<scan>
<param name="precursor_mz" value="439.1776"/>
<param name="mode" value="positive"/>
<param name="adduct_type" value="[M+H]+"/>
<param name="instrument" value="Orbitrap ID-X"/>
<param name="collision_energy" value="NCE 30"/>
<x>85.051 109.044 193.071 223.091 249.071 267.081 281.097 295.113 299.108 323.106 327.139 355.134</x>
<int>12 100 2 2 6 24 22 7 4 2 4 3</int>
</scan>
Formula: C23H23FN4O4
Precursor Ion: C23H24FN4O4+
Diagnostic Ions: 109.044 = fluorobenzyl
Rdbe: 14
Smiles: CCOc1cc(C2C(C(=O)OC)=C(C)Nc3ncnn32)ccc1OCc1ccccc1F
